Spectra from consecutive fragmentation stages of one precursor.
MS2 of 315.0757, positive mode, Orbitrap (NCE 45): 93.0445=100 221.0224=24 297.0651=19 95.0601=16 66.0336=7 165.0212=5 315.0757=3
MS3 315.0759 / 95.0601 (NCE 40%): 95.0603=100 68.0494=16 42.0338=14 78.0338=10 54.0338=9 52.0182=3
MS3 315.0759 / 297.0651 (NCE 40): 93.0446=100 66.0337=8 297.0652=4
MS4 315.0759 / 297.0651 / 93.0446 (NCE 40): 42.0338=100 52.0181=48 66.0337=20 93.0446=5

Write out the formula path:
C14H12ClN6O+, minus C9H5ClN4O gives C5H7N2+
C14H12ClN6O+, minus H2O gives C14H10ClN6+, minus C9H5ClN4 gives C5H5N2+
Identify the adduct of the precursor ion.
[M+H]+
Formula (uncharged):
C14H11ClN6O
SMILES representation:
Cc1nccc(C(=O)Nc2ccn(-c3ncccc3Cl)n2)n1
